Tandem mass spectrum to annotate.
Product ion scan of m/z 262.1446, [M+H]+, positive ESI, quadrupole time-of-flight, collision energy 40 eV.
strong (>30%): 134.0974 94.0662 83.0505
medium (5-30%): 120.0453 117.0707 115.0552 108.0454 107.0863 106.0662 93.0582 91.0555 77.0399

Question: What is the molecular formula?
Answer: C15H19NO3
Question: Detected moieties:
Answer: carboxylic acid, amide, benzene ring
Question: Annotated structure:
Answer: CC1CC1C(=O)Nc1ccc(C(C)(C)C(=O)O)cc1
